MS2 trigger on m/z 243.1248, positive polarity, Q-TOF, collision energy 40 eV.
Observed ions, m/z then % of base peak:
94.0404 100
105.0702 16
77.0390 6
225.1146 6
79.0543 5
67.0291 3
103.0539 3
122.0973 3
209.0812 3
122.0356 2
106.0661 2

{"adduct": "[M+H]+", "formula": "C13H14N4O", "smiles": "Cc1cc(C)cc(NC(=O)c2nccnc2N)c1"}
